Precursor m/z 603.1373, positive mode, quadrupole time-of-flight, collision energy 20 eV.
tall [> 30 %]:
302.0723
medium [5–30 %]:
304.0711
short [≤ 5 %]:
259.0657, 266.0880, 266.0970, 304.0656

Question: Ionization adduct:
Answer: [2M+H]+
Question: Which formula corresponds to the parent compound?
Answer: C12H16ClN3O2S
Question: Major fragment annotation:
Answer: 302.0723 C12H17ClN3O2S+
Question: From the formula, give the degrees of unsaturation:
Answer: 6
